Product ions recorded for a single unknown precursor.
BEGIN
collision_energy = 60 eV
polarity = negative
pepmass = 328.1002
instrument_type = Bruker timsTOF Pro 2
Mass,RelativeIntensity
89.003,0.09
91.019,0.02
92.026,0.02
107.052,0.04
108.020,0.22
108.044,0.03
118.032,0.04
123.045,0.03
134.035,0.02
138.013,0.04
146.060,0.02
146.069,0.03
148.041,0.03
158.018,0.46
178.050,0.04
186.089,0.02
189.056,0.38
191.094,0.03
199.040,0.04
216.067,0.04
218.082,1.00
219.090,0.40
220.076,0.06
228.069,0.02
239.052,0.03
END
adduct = [M-H]-
formula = C15H17F2NO5
smiles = COc1cc(C(=O)N2CCC(C(=O)O)CC2)ccc1OC(F)F
name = 1-[4-(difluoromethoxy)-3-methoxybenzoyl]piperidine-4-carboxylic acid
